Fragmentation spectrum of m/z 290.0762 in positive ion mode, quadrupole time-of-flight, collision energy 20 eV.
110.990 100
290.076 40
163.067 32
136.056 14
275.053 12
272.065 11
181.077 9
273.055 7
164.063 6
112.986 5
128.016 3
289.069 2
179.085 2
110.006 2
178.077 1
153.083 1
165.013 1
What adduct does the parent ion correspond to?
[M+H]+
Formula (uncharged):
C14H12FN3OS
Precursor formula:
C14H13FN3OS+
Determine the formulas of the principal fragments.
275.053 C13H10FN3OS+, 272.065 C14H11FN3S+, 164.063 C8H7FN3+, 136.056 C8H7FN+
What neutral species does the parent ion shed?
CH3 (a methyl radical) to 275.053; H2O (water) to 272.065
Putative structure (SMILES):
Cc1cc(F)ccc1NCc1noc(-c2cccs2)n1
Known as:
4-fluoro-2-methyl-N-{[5-(thiophen-2-yl)-1,2,4-oxadiazol-3-yl]methyl}aniline
